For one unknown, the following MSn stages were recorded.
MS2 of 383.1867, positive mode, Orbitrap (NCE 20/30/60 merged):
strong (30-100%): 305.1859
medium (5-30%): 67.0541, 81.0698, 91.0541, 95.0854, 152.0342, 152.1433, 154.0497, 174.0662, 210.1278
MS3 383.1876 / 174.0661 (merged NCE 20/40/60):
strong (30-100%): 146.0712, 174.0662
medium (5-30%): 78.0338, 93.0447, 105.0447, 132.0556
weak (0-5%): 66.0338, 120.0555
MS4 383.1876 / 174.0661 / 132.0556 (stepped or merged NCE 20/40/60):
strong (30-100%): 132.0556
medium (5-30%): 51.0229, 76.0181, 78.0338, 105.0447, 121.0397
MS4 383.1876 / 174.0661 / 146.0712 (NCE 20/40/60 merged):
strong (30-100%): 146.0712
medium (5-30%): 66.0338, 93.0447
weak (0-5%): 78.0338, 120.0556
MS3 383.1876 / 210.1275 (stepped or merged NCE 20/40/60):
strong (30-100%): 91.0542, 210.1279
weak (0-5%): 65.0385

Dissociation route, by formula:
C24H23N4O+, minus C15H15N gives C9H8N3O+, minus C2H2O gives C7H6N3+
C24H23N4O+, minus C15H15N gives C9H8N3O+, minus CO gives C8H8N3+
C24H23N4O+, minus C9H7N3O gives C15H16N+
Question: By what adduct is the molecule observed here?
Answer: [M+H-H2O]+
Question: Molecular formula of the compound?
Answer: C24H24N4O2
Question: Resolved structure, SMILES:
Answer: O=C(CCc1nc2ncccc2[nH]1)N(Cc1ccccc1)CC(O)c1ccccc1
